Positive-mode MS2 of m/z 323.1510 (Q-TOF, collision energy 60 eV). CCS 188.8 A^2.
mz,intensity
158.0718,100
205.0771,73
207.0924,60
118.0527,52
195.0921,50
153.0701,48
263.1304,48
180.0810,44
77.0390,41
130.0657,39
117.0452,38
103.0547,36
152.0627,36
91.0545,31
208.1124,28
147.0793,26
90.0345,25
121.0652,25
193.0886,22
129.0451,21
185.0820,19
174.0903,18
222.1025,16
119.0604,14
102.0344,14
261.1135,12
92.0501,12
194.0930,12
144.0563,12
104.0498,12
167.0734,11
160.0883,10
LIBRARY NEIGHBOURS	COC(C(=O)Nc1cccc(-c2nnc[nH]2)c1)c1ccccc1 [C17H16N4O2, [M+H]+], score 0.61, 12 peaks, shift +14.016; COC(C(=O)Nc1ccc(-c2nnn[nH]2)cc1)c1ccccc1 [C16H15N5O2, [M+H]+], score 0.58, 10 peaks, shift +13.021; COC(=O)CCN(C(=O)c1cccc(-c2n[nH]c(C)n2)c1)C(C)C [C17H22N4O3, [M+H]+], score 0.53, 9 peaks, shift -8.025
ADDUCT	[M+H]+
NEUTRAL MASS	322.1430
CANDIDATE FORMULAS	C18H18N4O2 (+2.3 ppm), C15H24F2O3S (+7.1 ppm), C9H21F3N4O5 (-8.3 ppm), C15H28ClO3P (-8.5 ppm); 39 CHNOPSFCl formulas within 10 ppm
FORMULA	C18H18N4O2
PRECURSOR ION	C18H19N4O2+
FRAGMENTS	263.1304 C16H15N4+, 180.0810 C13H10N+, 158.0718 C9H8N3+
DIAGNOSTIC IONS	91.0545 = benzyl/tropylium; 77.0390 = phenyl
GROUPS	amide; methoxy; benzene ring
SMILES	COC(C(=O)Nc1ccc(-c2nc(C)n[nH]2)cc1)c1ccccc1
NAME	2-methoxy-N-[4-(3-methyl-1H-1,2,4-triazol-5-yl)phenyl]-2-phenylacetamide
